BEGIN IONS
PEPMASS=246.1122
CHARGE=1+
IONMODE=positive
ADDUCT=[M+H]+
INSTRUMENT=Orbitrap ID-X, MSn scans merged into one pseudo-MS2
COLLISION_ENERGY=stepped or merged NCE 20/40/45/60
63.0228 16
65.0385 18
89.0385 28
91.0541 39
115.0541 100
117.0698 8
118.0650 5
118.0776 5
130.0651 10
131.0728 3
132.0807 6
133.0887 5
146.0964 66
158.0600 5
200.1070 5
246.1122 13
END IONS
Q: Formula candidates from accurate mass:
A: C12H17F2NS (-0.2 ppm), C14H15NO3 (-1.1 ppm), C6H17ClFN5O2 (-2.3 ppm), C9H16ClN5O (+2.4 ppm); 8 CHNOPSFCl formulas within 5 ppm
Q: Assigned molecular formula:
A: C14H15NO3
Q: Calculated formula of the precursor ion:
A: C14H16NO3+
Q: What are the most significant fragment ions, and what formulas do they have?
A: 146.0964 C10H12N+; 115.0541 C9H7+; 91.0541 C7H7+
Q: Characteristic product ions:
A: 91.0541 = benzyl/tropylium
Q: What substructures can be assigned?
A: carboxylic acid; lactam; benzene ring
Q: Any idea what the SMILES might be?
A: C1C(C(=O)O)CC(=O)N1c1ccc2c(c1)CCC2
